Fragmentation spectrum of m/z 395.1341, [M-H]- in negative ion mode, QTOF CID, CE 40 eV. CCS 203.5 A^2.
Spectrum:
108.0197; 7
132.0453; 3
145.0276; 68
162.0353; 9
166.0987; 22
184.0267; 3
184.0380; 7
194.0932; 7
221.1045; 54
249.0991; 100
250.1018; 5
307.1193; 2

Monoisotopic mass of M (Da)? 396.1409. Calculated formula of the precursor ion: C18H18F3N4O3-. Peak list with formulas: 249.0991 C11H13N4O3-, 221.1045 C10H13N4O2-, 145.0276 C7H4F3-. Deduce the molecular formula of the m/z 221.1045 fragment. C10H13N4O2-. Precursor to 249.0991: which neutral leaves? C7H5F3. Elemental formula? C18H19F3N4O3. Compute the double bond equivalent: 10. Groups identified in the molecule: amide, benzene ring, pyrazole, trifluoromethyl. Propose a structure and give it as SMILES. O=C(CNC(=O)c1ccccc1C(F)(F)F)Nc1cnn(CC2CCCO2)c1.
